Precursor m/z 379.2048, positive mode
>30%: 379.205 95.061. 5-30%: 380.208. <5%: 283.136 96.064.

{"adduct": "[M+H]+", "neutral_mass": "378.1968", "candidate_formulas": "C10H28F2N8O3S (+0.6 ppm), C21H23FN6 (+1.9 ppm), C13H30N8OS2 (-2.3 ppm); 60 CHNOPSFCl formulas within 10 ppm", "formula": "C21H23FN6", "smiles": "Cc1cc(F)cc2c(N3CCCN(Cc4cnn(C)c4)CC3)c(C#N)cnc12", "name": "6-fluoro-8-methyl-4-{4-[(1-methyl-1H-pyrazol-4-yl)methyl]-1,4-diazepan-1-yl}quinoline-3-carbonitrile", "instrument": "Bruker timsTOF Pro 2", "collision_energy": "20 eV", "ccs": "189.9"}
